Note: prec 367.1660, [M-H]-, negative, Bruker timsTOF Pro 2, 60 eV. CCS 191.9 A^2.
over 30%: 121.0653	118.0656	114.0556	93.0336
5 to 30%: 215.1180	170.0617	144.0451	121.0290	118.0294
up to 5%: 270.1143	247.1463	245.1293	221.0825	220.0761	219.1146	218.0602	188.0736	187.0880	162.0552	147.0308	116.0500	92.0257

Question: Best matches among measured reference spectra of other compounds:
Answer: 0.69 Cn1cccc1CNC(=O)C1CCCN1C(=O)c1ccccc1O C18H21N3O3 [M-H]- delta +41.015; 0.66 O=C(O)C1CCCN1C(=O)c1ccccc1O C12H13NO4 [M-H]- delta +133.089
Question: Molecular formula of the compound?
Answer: C21H24N2O4
Question: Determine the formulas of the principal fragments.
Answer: 121.0653 C8H9O-; 118.0656 C8H8N-; 93.0336 C6H5O-
Question: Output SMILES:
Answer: COCc1ccc(CNC(=O)C2CCCN2C(=O)c2ccccc2O)cc1
